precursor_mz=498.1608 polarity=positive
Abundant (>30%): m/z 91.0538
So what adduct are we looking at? [M+H]+. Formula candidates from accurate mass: C26H28ClN3O3S (-0.9 ppm), C16H28FN7O6S2 (+1.8 ppm), C18H35Cl2F2N3O2S2 (+3.9 ppm), C22H30Cl2N5O2P (+4.2 ppm), C17H29Cl2N7O6 (-4.3 ppm); 186 CHNOPSFCl formulas within 5 ppm. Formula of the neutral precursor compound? C26H28ClN3O3S. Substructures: amide, aniline nitrogen, sulfonamide, benzene ring, piperazine, aryl chloride. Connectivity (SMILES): Cc1ccc(Cl)cc1N1CCN(C(=O)c2ccc(N(Cc3ccccc3)S(C)(=O)=O)cc2)CC1. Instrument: Orbitrap ID-X. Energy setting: 60% (normalized).
